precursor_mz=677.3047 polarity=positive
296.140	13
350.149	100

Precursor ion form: [2M+Na]+
Neutral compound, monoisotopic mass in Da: 327.1583
Q: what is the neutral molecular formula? C18H21N3O3
What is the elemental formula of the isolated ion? C36H42N6NaO6+
What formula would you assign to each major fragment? 350.149 C18H21N3NaO3+; 296.140 C17H18N3O2+
Which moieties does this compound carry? ester; amide; methoxy; benzene ring; piperidine; pyrazole
Q: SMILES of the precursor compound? COC(=O)c1cc(C(=O)N2CCCC(C)C2)n(-c2ccccc2)n1
Which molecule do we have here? methyl 5-(3-methylpiperidine-1-carbonyl)-1-phenyl-1H-pyrazole-3-carboxylate
Which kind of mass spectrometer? Bruker timsTOF Pro 2
Which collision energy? 60 eV
Collision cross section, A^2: 251.6
